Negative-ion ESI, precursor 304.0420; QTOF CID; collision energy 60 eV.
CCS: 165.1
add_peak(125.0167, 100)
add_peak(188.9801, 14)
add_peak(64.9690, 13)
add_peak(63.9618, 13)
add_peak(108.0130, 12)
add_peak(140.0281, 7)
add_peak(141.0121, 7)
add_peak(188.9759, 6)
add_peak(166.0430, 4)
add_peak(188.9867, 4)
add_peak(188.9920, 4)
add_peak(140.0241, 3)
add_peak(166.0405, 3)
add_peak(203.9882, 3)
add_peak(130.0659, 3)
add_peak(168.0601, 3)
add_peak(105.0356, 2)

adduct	[M-H]-
neutral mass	305.0489
formula	C12H16ClNO4S
smiles	CCN(C(C)C(=O)O)S(=O)(=O)c1ccc(Cl)c(C)c1
name	2-(N-ethyl-4-chloro-3-methylbenzenesulfonamido)propanoic acid
